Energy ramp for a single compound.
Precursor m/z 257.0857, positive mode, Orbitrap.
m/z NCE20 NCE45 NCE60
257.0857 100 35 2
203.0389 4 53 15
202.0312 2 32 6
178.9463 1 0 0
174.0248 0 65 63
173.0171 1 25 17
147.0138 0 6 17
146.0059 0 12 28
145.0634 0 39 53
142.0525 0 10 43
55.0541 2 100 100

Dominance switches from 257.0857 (C13H13N4S+) to 55.0541 (C4H7+) across the collision energy range.
ADDUCT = [M+H]+
FRAGMENTS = 203.0389 C9H7N4S+, 202.0312 C9H6N4S+, 55.0541 C4H7+
FORMULA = C13H12N4S
SMILES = C=C(C)CSc1nnc2c(n1)[nH]c1ccccc12
NAME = Rbin-1
